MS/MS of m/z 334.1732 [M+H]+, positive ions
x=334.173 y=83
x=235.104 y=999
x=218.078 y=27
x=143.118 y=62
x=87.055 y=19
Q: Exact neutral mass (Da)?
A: 333.1653
Q: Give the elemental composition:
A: C18H21F2N3O
Q: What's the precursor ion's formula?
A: C18H22F2N3O+
Q: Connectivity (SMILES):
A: CC(C)(C)NC(=O)N1CCn2cccc2C1c1ccc(F)c(F)c1
Q: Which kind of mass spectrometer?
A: Orbitrap ID-X
Q: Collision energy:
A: NCE 15
